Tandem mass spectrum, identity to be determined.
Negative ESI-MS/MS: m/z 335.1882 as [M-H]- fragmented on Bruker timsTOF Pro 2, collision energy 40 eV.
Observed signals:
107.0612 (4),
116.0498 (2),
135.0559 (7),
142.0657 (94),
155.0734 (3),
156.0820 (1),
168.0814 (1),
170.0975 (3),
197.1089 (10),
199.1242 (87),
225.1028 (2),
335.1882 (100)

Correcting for [M-H]-, the parent compound comes out at 335.1882 + 1.0073 = 336.1955 Da.
Within 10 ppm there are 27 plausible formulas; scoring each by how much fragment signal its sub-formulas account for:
C20H24N4O +1.4 ppm, 100%
C17H25FN4O2 -2.0 ppm, 99%
C10H22F2N10O +2.6 ppm, 99%
C13H21FN10 +6.0 ppm, 100%
Same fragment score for C20H24N4O and C13H21FN10; reported formula C20H24N4O (error +1.4 ppm, RDBE 11).
Proposed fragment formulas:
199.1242 C13H15N2-, loss of C7H8N2O
197.1089 C13H13N2-, loss of C7H10N2O
142.0657 C10H8N-, loss of C10H15N3O
135.0559 C7H7N2O-, loss of C13H16N2
107.0612 C6H7N2-, loss of C14H16N2O
Structural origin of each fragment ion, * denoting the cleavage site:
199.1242 *N1CCC(c2c[nH]c3ccccc23)CC1
197.1089 *N1CCC(c2c[nH]c3ccccc23)CC1
135.0559 *C(=O)Cc1c(C)n[nH]c1C
107.0612 *Cc1c(C)n[nH]c1C
Final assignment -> 2-(3,5-dimethyl-1H-pyrazol-4-yl)-1-[4-(1H-indol-3-yl)piperidin-1-yl]ethan-1-one, C20H24N4O, C1(c2c[nH]c3ccccc23)CCN(C(=O)Cc2c(C)n[nH]c2C)CC1
